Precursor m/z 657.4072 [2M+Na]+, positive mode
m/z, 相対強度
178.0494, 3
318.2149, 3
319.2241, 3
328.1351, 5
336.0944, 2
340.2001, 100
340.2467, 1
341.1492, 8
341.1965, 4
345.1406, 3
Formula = C18H27N3O2
Instrument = Bruker timsTOF Pro 2
Collision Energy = stepped 20/40/60 eV
Ccs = 243.7
